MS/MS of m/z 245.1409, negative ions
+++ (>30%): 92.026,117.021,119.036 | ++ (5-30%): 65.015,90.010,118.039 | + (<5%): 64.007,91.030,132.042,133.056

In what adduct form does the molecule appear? [M-H]-
Which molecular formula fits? C13H18N4O
Which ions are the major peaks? 119.036 C5H3N4-, 117.021 C5HN4-, 92.026 C4H2N3-
Translate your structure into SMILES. C1(C(C)C)OCCC1CNc1cnc(C#N)cn1
Instrument: Bruker timsTOF Pro 2
Collision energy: 60 eV
CCS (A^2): 161.0
